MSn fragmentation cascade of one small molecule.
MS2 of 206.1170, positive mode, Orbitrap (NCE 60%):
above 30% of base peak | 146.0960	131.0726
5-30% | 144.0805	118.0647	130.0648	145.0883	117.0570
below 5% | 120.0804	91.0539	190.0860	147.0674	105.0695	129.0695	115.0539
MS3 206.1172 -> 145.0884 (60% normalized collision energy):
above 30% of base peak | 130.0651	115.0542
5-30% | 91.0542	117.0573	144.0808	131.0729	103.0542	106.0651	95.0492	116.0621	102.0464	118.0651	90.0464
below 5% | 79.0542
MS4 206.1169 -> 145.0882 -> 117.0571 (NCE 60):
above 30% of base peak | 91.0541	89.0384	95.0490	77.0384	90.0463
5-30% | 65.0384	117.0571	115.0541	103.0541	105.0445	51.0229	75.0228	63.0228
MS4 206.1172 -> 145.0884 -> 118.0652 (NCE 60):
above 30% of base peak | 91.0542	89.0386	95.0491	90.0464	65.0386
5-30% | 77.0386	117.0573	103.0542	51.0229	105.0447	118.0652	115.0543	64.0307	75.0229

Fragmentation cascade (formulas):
C12H16NO2+ -(C2H5O2)-> C10H11N+ -(C2H4)-> C8H7N+
C12H16NO2+ -(C2H5O2)-> C10H11N+ -(C2H3)-> C8H8N+
1. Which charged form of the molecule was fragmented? [M+H]+
2. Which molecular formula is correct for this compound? C12H15NO2
3. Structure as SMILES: CN(C)c1ccc(C2(C(=O)O)CC2)cc1
